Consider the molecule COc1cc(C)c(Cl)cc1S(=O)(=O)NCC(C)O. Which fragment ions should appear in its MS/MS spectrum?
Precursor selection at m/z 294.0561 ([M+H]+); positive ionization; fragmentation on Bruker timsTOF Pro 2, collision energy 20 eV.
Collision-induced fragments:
+++, > 30 %	218.988
++, 5–30 %	171.022, 155.025, 196.066, 127.031, 91.054, 276.047
